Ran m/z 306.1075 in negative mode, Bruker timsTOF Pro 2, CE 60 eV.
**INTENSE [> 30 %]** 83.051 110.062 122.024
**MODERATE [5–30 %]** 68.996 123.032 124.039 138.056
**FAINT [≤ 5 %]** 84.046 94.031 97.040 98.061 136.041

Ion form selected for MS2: [M-H]-. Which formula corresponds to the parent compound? C12H16F3N3O3. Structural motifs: amide, lactam, trifluoromethyl. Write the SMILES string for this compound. C(=O)(NC)C1(C(=O)NC2CCN(CC(F)(F)F)C2=O)CC1.
